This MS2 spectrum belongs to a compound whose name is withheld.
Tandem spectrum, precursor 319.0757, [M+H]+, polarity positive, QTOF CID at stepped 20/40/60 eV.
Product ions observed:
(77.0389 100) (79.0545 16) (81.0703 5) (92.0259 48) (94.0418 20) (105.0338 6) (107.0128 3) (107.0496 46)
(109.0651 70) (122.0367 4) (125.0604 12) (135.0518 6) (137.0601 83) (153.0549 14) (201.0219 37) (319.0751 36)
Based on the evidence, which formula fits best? C15H14N2O4S
Predicted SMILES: COc1ccc(OC)c(S(=O)(=O)n2cnc3ccccc32)c1
Identify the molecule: 1-(2,5-dimethoxybenzenesulfonyl)-1H-1,3-benzodiazole
